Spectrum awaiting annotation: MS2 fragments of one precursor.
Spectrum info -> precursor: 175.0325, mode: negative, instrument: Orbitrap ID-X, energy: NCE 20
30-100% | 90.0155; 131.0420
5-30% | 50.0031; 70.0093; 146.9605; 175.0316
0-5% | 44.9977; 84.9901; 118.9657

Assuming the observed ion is [M-H]-, M is 175.0325 + 1.0073 = 176.0398 Da.
Against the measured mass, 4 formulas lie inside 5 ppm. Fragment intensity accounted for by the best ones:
C6H6F2N2O2 +0.2 ppm, 91%
C7H10FO2P -2.7 ppm, 2%
C11H9Cl +2.8 ppm, 0%
C8H10ClFO -3.7 ppm, 0%
Second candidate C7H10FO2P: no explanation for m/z 131.0420. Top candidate C6H6F2N2O2: C5H5F2N2-.
Best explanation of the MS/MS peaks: C6H6F2N2O2 (+0.2 ppm, RDBE 4).
Fragment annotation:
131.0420 C5H5F2N2-, loss of carbon dioxide (CO2)
44.9977 CHO2-, loss of C5H4F2N2
The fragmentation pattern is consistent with Cc1cc(C(=O)O)n(C(F)F)n1, formula C6H6F2N2O2.
Other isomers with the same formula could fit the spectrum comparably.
